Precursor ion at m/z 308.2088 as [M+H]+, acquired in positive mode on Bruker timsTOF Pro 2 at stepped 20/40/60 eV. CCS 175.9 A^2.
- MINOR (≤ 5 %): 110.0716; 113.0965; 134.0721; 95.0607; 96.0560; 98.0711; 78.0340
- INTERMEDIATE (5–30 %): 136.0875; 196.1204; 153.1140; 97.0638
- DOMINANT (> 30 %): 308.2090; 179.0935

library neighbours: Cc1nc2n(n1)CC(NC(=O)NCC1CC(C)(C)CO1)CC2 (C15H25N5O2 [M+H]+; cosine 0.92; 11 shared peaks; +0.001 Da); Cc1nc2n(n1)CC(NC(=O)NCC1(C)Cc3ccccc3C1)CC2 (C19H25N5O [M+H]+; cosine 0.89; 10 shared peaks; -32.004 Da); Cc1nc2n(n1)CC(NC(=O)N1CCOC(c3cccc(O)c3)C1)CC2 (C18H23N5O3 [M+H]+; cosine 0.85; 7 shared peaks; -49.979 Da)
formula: C15H25N5O2
name: 1-{2-methyl-5H,6H,7H,8H-[1,2,4]triazolo[1,5-a]pyridin-6-yl}-3-(3-propyloxolan-3-yl)urea
smiles: CCCC1(NC(=O)NC2CCc3nc(C)nn3C2)CCOC1
